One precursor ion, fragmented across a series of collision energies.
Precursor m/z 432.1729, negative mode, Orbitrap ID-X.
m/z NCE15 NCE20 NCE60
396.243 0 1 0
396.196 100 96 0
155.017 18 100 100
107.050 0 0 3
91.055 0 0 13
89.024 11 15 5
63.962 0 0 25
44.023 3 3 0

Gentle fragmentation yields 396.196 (C19H30N3O4S-) as the main ion, while stronger fragmentation makes 155.017 (C7H7O2S-) the main ion.
adduct: [M+Cl]-
formula: C19H31N3O4S
smiles: N(C(C(=O)NCC1(C)CCN(C)CC1)C(C)O)S(=O)(=O)c1ccc(C)cc1
